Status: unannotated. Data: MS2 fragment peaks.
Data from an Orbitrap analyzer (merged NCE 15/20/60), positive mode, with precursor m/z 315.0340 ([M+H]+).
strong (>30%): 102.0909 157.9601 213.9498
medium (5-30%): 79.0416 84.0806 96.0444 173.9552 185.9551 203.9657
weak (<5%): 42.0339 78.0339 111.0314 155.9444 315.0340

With [M+H]+ as the ion type, we get M = 315.0340 - 1.0073 = 314.0267.
Elemental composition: C12H15BrN2O3, +0.4 ppm, RDBE 6.
Going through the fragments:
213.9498 C7H5BrNO2+, loss of C5H11NO
185.9551 C6H5BrNO+, loss of C6H11NO2
173.9552 C5H5BrNO+, loss of C7H11NO2
157.9601 C5H5BrN+, loss of C7H11NO3
102.0909 C5H12NO+, loss of C7H4BrNO2
96.0444 C5H6NO+, loss of C7H10BrNO2
84.0806 C5H10N+, loss of C7H6BrNO3
Explained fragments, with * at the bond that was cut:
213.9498 *C(=O)Cn1cc(Br)ccc1=O
185.9551 *Cn1cc(Br)ccc1=O
173.9552 *n1cc(Br)ccc1=O
102.0909 *N1CC(O)(CC)C1
Structure: CCC1(O)CN(C(=O)Cn2cc(Br)ccc2=O)C1 (C12H15BrN2O3).
